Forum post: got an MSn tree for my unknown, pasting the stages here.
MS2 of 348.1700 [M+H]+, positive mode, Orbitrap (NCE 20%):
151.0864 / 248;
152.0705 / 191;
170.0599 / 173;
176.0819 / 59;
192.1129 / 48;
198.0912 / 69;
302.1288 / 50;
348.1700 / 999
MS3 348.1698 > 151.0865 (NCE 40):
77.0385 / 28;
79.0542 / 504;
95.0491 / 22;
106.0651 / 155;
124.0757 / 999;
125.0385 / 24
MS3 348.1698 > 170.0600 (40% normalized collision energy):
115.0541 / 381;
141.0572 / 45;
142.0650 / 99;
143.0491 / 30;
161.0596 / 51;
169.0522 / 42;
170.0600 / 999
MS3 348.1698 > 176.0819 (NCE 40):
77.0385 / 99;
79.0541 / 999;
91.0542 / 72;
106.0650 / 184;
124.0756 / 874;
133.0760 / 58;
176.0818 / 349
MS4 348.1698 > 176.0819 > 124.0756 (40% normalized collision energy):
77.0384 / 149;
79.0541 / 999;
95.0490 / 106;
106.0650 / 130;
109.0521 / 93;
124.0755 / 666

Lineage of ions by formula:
C21H22N3O2+ -(C13H11NO)-> C8H11N2O+
C21H22N3O2+ -(C10H14N2O)-> C11H8NO+
C21H22N3O2+ -(C12H12O)-> C9H10N3O+ -(C2N2)-> C7H10NO+
1. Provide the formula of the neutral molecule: C21H21N3O2
2. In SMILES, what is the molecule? CCOc1ccc2ccccc2c1C=NNC(=O)c1ccc(CC)cn1
